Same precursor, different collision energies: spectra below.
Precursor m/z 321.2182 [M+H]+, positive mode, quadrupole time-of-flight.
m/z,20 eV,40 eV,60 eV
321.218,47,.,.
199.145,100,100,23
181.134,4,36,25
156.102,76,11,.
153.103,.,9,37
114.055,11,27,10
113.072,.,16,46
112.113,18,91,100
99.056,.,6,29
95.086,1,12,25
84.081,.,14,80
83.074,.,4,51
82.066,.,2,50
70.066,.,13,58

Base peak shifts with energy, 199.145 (C10H19N2O2+) first, then 112.113 (C7H14N+) at the top of the ramp.
FRAGMENTS	199.145 C10H19N2O2+; 181.134 C10H17N2O+; 156.102 C8H14NO2+; 153.103 C8H13N2O+; 114.055 C5H8NO2+; 113.072 C5H9N2O+; 112.113 C7H14N+; 99.056 C4H7N2O+
FORMULA	C18H28N2O3
NAME	N-[2-(3,5-dimethylphenoxy)ethyl]-3-(1-hydroxyethyl)piperidine-1-carboxamide
SMILES	N(CCOc1cc(C)cc(C)c1)C(=O)N1CCCC(C(C)O)C1
